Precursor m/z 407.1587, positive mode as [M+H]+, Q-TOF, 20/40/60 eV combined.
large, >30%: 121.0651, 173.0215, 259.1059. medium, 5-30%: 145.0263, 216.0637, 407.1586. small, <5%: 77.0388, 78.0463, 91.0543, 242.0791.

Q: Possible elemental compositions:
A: C21H21F3N2O3 (+2.5 ppm), C12H26F3N6O2PS (-3.3 ppm), C14H26F3N2O6P (+8.3 ppm); 158 CHNOPSFCl formulas within 10 ppm
Q: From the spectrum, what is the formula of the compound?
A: C21H21F3N2O3
Q: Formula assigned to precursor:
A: C21H22F3N2O3+
Q: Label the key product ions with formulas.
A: 259.1059 C12H14F3N2O+, 216.0637 C10H9F3NO+, 173.0215 C8H4F3O+, 145.0263 C7H4F3+, 121.0651 C8H9O+, 91.0543 C7H7+, 77.0388 C6H5+
Q: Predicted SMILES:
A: COc1ccc(CC(=O)N2CCN(C(=O)c3ccc(C(F)(F)F)cc3)CC2)cc1
